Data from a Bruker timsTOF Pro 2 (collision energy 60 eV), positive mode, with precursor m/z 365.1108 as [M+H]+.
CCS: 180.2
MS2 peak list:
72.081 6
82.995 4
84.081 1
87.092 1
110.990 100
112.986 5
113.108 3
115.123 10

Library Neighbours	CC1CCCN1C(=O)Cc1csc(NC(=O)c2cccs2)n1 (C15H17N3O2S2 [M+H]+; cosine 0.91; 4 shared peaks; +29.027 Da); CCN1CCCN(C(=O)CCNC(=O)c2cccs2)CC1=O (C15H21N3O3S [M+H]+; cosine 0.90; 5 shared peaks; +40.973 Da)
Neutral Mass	364.1028
Candidate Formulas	C16H20N4O2S2 (+2.1 ppm), C8H19ClF2N8O2S (+7.4 ppm), C12H16N10S2 (+9.5 ppm); 131 CHNOPSFCl formulas within 10 ppm
Formula	C16H20N4O2S2
Fragments	115.123 C6H15N2+, 110.990 C5H3OS+, 82.995 C4H3S+, 72.081 C4H10N+
Groups	amide, tertiary amine, piperazine, thiophene, thiazole
Smiles	CCN1CCN(C(=O)Cc2csc(NC(=O)c3cccs3)n2)CC1
Name	N-{4-[2-(4-ethylpiperazin-1-yl)-2-oxoethyl]-1,3-thiazol-2-yl}thiophene-2-carboxamide
